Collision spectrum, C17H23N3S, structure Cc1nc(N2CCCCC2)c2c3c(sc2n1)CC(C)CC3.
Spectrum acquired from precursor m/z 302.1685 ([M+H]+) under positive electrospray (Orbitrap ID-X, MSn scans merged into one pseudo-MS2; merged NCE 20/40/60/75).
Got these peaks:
302.168 999 C17H24N3S+
244.090 115 C13H14N3S+
260.122 92 C14H18N3S+
177.048 92 C9H9N2S+
163.032 64 C8H7N2S+
205.079 58 C11H13N2S+
219.095 55 C12H15N2S+
245.098 36 C13H15N3S+
62.018 32
261.142 31
193.079 30
229.067 26 C12H11N3S+
186.115 25
84.080 22 C5H10N+
